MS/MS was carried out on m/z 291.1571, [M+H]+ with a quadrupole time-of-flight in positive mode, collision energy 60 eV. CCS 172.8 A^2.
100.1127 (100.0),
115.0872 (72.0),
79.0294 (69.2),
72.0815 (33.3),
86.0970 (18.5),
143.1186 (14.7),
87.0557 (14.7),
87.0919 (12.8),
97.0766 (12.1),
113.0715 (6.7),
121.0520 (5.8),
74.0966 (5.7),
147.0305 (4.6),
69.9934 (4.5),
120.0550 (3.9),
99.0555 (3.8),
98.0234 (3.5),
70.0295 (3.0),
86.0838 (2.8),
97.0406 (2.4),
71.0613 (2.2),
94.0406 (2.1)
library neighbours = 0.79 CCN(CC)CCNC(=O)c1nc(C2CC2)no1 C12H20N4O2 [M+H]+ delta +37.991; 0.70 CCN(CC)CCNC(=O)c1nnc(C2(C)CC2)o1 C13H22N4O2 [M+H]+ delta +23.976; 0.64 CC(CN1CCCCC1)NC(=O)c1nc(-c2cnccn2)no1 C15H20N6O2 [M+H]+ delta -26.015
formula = C13H18N6O2
precursor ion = C13H19N6O2+
fragments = 115.0872 C5H11N2O+; 100.1127 C6H14N+; 86.0970 C5H12N+; 79.0294 C4H3N2+; 72.0815 C4H10N+
groups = amide, tertiary amine
smiles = CCN(CC)CCNC(=O)c1nc(-c2cnccn2)no1
